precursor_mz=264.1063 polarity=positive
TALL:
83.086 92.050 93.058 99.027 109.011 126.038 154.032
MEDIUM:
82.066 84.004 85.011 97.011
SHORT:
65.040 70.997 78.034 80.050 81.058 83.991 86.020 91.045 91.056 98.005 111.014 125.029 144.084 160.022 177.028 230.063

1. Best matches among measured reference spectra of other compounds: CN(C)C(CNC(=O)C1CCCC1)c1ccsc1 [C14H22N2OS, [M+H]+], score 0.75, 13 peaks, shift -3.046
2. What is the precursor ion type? [M+H-NH3]+
3. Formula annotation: C14H20N2O2S
4. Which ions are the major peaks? 154.032 C7H8NOS+, 126.038 C6H8NS+, 93.058 C6H7N+, 92.050 C6H6N+, 83.086 C6H11+
5. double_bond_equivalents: 6
6. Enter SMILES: Cc1sc(NC(=O)C2CCCCC2)c(C(N)=O)c1C
7. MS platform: Bruker timsTOF Pro 2
8. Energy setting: 60 eV
